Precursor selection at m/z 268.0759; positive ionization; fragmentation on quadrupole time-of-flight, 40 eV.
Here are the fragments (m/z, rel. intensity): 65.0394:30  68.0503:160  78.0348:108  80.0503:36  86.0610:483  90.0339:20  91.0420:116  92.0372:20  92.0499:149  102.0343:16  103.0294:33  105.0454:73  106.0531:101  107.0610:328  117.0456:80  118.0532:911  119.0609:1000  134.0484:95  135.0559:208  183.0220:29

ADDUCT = [M+H]+
NEUTRAL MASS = 267.0678
FORMULA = C11H13N3O3S
RDBE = 7
SMILES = Cc1ncc(S(=O)(=O)N2CCC(O)C2)cc1C#N
